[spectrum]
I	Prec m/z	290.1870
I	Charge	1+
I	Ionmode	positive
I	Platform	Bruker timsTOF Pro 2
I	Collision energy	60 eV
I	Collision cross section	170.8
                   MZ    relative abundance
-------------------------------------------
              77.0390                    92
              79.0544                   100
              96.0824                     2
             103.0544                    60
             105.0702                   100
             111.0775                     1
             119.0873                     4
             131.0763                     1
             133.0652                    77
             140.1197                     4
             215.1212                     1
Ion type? [M+H]+. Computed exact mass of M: 289.1790. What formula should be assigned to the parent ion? C16H24N3O2+. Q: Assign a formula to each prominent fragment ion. 133.0652 C9H9O+; 105.0702 C8H9+; 103.0544 C8H7+; 79.0544 C6H7+; 77.0390 C6H5+. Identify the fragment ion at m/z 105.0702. C8H9+. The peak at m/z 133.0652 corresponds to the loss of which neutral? C7H15N3O. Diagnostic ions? 77.0390 = phenyl. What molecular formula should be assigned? C16H23N3O2. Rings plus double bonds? 7. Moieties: amide; urea; benzene ring; piperidine. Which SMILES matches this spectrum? CCc1ccc(C(=O)N2CCCCC2CNC(N)=O)cc1.
